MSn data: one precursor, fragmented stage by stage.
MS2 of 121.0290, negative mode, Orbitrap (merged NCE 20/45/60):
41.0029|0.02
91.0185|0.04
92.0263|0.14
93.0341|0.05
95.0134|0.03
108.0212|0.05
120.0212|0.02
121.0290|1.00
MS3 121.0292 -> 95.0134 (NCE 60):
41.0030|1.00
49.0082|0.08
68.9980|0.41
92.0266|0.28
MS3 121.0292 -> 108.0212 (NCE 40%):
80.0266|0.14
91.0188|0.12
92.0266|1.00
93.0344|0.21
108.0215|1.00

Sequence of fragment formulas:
C7H5O2- -(C2H2)-> C5H3O2-
C7H5O2- -(CH)-> C6H4O2-
Adduct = [M-H]-
Formula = C7H6O2
Class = Carbonyl compounds
Name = 4-hydroxybenzaldehyde
Smiles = O=Cc1ccc(O)cc1
